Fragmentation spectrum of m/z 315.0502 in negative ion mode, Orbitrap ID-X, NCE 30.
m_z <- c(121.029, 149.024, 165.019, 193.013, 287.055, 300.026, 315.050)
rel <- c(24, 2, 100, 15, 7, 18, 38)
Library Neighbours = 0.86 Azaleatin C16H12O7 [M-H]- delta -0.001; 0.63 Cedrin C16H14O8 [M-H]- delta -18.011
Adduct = [M-H]-
Formula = C16H12O7
Class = Flavonoids / Flavones
Np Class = Shikimates and Phenylpropanoids > Flavonoids > Flavonols
Name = Rhamnetin
Smiles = COc1cc(O)c2c(=O)c(O)c(-c3ccc(O)c(O)c3)oc2c1
Reported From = Vellozia streptophylla, Chromolaena odorata, Vitis vinifera, among others
